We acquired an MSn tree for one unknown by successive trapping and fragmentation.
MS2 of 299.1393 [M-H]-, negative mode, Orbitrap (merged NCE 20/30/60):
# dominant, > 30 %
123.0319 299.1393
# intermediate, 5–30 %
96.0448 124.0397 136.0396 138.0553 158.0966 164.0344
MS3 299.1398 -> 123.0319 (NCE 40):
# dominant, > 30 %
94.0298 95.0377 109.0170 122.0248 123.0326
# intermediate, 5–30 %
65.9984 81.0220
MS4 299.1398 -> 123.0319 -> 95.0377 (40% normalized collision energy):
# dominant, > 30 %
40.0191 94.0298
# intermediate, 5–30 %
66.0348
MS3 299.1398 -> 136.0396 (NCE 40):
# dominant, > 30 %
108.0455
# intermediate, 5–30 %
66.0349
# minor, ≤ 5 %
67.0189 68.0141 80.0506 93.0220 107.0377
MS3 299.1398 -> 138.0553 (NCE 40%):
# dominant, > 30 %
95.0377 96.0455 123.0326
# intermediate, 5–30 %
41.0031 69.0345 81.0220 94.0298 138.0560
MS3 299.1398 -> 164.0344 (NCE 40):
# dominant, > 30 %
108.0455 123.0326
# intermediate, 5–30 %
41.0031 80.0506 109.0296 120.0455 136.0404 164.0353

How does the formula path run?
C17H19N2O3- -(C11H14NO)-> C6H5NO2- -(CO)-> C5H5NO-
C17H19N2O3- -(C10H13NO)-> C7H6NO2-
C17H19N2O3- -(C10H11NO)-> C7H8NO2-
C17H19N2O3- -(C9H13N)-> C8H6NO3-
- Formula: C17H20N2O3
- Which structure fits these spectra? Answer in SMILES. Cc1[nH]ccc(=O)c1OCC(=O)Nc1ccc(C(C)C)cc1
